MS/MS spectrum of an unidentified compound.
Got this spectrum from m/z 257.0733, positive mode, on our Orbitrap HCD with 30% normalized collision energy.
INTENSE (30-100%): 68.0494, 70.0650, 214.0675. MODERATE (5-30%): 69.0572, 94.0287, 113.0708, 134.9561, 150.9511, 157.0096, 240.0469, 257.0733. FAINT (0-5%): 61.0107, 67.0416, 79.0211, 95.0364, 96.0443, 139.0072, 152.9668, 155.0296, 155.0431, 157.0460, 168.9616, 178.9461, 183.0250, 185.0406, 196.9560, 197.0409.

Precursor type [M+H]+; M(neutral) = 257.0733 - 1.0073 = 256.0660 Da.
14 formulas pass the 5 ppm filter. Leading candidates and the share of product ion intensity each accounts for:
C11H10F2N2O3 +0.3 ppm, 85%
C8H15Cl2FN4 +1.0 ppm, 40%
C6H16N4O3S2 -1.4 ppm, 75%
C14H12N2OS -3.9 ppm, 43%
C14H9FN2O2 +4.8 ppm, 42%
C11H10F2N2O3 is favoured by the fragmentation data (+0.3 ppm; RDBE 7).
Formulas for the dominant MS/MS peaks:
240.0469 C11H8F2NO3+, loss of ammonia (H3N)
214.0675 C10H10F2NO2+, loss of isocyanic acid (CHNO)
70.0650 C4H8N+, loss of C7H3F2NO3; pyrrolinium (proline/pyrrolidine immonium)
69.0572 C4H7N+, loss of C7H4F2NO3
68.0494 C4H6N+, loss of C7H5F2NO3
Structural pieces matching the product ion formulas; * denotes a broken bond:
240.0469 *C(=O)N1CC2Oc3c(F)ccc(F)c3OC2C1
214.0675 *N1CC2Oc3c(F)ccc(F)c3OC2C1
Candidate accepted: NC(=O)N1CC2Oc3c(F)ccc(F)c3OC2C1, C11H10F2N2O3.
